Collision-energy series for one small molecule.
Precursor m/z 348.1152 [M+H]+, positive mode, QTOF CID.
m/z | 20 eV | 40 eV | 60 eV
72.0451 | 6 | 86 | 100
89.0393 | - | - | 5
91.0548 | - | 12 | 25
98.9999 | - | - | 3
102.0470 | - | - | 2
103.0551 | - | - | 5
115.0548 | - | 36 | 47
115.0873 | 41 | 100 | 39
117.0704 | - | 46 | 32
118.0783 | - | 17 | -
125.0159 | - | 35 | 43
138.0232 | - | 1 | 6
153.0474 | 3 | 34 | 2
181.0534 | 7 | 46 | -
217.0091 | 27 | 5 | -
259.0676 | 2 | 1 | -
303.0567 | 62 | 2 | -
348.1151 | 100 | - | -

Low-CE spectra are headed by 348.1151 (C14H23ClN3O3S+); high-CE spectra are headed by 72.0451 (C3H6NO+).
fragments	303.0567 C12H16ClN2O3S+, 217.0091 C9H10ClO2S+, 125.0159 C7H6Cl+, 118.0783 C9H10+, 117.0704 C9H9+, 115.0873 C5H11N2O+, 115.0548 C9H7+, 91.0548 C7H7+
formula	C14H22ClN3O3S
smiles	CC(C)c1ccc(Cl)c(S(=O)(=O)NCCNC(=O)N(C)C)c1
